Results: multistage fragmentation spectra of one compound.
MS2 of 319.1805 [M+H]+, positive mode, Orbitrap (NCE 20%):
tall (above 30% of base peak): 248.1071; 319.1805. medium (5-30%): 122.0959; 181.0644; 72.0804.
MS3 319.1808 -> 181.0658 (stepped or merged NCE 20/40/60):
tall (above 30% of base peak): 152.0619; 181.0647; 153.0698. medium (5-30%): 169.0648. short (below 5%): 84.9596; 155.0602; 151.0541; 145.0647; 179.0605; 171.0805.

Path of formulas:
C21H23N2O+ -(C8H14N2)-> C13H9O+
Formula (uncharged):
C21H22N2O
Structure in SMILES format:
O=C(NCC#CCN1CCCC1)c1ccc(-c2ccccc2)cc1
